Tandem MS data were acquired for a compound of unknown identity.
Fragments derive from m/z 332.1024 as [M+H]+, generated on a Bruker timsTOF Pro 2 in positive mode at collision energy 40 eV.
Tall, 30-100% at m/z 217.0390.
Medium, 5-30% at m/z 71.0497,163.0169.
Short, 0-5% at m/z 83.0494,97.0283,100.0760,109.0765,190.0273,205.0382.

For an [M+H]+ ion, the uncharged species has mass 332.1024 - 1.0073 = 331.0951 Da.
Formula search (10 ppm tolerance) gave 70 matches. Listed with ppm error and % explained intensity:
C11H17N5O5S +0.3 ppm, 100%
C13H14N7O2P +1.4 ppm, 100%
C19H13N3O3 -1.7 ppm, 100%
C14H13F4N3O2 +2.2 ppm, 100%
Tie-break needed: C14H13F4N3O2 = C19H13N3O3 on fragment coverage. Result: C14H13F4N3O2 (+2.2 ppm, RDBE 8).
Fragment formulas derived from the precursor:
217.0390 C9H5F4N2+, loss of C5H9NO2
163.0169 C7H3F4+, loss of C7H11N3O2
71.0497 C4H7O+, loss of C10H7F4N3O
Observed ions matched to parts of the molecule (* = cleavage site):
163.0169 *c1cc(F)ccc1C(F)(F)F
71.0497 *C1CCOC1*
So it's C1CC(CN)C(c2nc(-c3cc(F)ccc3C(F)(F)F)no2)O1, which fits C14H13F4N3O2.
